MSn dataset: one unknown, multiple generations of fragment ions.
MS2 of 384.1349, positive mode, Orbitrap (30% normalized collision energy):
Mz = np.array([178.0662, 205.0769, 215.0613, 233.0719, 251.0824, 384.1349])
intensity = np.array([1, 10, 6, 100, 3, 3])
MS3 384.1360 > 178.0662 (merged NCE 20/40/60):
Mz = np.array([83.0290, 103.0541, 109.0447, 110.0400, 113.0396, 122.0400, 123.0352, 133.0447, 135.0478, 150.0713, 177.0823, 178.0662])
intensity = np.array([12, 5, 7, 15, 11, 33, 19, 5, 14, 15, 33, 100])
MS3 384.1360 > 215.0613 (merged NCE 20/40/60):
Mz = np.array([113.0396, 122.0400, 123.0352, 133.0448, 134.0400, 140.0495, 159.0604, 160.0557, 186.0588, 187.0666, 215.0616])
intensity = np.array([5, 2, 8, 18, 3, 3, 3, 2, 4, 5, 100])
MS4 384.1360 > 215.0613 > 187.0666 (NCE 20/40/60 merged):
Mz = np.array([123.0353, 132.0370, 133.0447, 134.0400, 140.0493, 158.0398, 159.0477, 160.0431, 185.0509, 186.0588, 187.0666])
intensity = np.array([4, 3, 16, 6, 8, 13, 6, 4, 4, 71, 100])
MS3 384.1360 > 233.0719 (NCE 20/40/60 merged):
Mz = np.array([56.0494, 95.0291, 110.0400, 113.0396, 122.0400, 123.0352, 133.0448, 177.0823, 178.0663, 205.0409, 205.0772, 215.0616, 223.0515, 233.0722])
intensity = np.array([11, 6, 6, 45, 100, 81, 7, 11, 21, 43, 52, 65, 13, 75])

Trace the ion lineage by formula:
C20H19FN3O4+ -(C8H11NO3)-> C12H8FN2O+ -(CO)-> C11H8FN2+
C20H19FN3O4+ -(C8H9NO2)-> C12H10FN2O2+
Adduct	[M+H]+
Formula	C20H18FN3O4
Smiles	CCOc1cn(-c2ccc(F)cc2)nc1C(=O)Nc1ccc2c(c1)OCCO2
